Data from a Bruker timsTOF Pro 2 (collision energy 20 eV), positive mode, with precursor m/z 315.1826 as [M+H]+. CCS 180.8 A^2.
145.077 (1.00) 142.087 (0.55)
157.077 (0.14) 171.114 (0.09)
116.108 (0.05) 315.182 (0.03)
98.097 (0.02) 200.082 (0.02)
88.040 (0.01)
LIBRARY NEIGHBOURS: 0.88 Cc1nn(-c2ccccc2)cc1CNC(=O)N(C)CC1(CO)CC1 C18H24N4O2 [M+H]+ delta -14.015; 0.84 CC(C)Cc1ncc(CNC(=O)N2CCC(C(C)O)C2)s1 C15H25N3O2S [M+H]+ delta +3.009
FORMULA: C17H22N4O2
PRECURSOR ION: C17H23N4O2+
SMILES: O=C(NCc1cnn(-c2ccccc2)c1)N1CCCC(CO)C1
